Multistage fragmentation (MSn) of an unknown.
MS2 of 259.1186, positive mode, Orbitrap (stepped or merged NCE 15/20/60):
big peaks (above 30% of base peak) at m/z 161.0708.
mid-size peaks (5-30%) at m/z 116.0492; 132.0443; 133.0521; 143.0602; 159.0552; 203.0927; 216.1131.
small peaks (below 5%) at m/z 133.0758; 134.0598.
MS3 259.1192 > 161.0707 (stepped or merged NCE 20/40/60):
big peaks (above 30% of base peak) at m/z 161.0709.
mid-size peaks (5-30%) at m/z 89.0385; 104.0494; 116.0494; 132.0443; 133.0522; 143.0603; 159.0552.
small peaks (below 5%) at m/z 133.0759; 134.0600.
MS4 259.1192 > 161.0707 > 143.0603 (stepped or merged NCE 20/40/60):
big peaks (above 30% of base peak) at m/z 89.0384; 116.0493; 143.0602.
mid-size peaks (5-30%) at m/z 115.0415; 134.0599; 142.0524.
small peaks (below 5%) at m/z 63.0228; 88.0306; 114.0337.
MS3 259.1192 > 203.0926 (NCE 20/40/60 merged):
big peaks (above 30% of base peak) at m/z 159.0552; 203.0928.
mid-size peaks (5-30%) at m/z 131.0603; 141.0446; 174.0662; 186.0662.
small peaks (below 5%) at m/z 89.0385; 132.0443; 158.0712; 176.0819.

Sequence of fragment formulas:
C13H15N4O2+ -(C4H6N2O)-> C9H9N2O+ -(H2O)-> C9H7N2+
C13H15N4O2+ -(C3H4O)-> C10H11N4O+
Adduct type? [M+H]+
State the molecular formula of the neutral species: C13H14N4O2
Suggested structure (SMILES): CCc1nc(CNc2cccc3c2C(=O)NC3)no1
